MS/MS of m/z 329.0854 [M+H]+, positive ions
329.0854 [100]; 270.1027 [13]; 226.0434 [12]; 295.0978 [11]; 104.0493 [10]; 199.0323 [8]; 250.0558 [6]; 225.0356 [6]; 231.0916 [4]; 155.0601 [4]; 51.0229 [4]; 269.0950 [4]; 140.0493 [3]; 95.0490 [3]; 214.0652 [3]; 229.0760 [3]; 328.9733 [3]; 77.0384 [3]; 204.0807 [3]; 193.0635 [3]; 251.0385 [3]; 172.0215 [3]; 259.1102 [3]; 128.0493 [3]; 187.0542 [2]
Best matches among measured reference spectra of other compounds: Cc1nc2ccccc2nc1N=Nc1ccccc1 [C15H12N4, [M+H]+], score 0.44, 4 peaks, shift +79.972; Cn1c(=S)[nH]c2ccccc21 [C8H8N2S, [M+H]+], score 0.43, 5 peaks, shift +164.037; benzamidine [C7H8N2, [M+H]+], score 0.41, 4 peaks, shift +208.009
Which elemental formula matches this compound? C19H12N4S
Q: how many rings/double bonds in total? 16
What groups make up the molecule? nitrile; benzene ring; thiophene
Propose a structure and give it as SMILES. N#Cc1sc2nnc(-c3ccccc3)c(-c3ccccc3)c2c1N
MS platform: Orbitrap ID-X, MSn scans merged into one pseudo-MS2
Which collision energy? merged NCE 20/40/60
